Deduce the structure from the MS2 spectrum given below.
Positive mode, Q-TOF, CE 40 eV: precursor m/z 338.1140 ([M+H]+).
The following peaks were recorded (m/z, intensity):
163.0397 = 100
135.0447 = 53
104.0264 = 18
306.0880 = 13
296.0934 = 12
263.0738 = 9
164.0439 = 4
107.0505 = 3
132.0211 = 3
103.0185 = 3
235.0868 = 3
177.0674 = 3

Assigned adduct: [M+H]+. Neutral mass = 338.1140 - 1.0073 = 337.1067 Da.
Note: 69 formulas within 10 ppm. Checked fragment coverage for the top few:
C11H15N9O2S -0.6 ppm, 100%
C18H15N3O4 +1.4 ppm, 100%
C12H16N7O3P +4.4 ppm, 100%
Rather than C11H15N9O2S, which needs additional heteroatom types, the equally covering C18H15N3O4 is selected (+1.4 ppm, RDBE 13).
Interpretation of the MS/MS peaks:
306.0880 C17H12N3O3+, loss of methanol (CH4O)
163.0397 C9H7O3+, loss of C9H9N3O
135.0447 C8H7O2+, loss of C10H9N3O2
107.0505 C7H7O+, loss of C11H9N3O3
103.0185 C7H3O+, loss of C11H13N3O3
Spectrum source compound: COC(=O)c1ccc(C(=O)Nc2ccc(-c3nnco3)cc2C)cc1, C18H15N3O4.
